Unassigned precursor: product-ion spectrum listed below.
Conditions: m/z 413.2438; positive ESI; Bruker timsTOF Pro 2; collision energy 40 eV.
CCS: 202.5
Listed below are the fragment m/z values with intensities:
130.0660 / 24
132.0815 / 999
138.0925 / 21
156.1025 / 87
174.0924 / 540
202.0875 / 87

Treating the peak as [M+H]+ leaves a neutral of 413.2438 - 1.0073 = 412.2365 Da.
Within 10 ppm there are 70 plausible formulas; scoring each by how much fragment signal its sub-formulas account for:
C24H32N2O4 +0.8 ppm, 100%
C17H32N8O2S -0.9 ppm, 100%
C21H33FN2O5 -2.0 ppm, 95%
C18H33N6O3P +3.3 ppm, 100%
C17H29FN8O3 +4.5 ppm, 100%
Parsimony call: C24H32N2O4 (+0.8 ppm, RDBE 10) beats C17H32N8O2S, which covers the fragments equally but needs more heteroatom kinds.
Top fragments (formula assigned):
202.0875 C12H12NO2+, loss of C12H21NO2
174.0924 C11H12NO+, loss of C13H21NO3
156.1025 C8H14NO2+, loss of C16H19NO2
132.0815 C9H10N+, loss of C15H23NO4
These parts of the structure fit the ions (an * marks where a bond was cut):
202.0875 *C(=O)C1Cc2ccccc2CN1C(C)=O
174.0924 *C1Cc2ccccc2CN1C(C)=O
156.1025 *OC(=O)C12CCCC1CN(*)C2
132.0815 *C1Cc2ccccc2CN1*
Identified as CC(=O)N1Cc2ccccc2CC1C(=O)N1CC2CCCC2(C(=O)OC(C)(C)C)C1 (molecular formula C24H32N2O4).
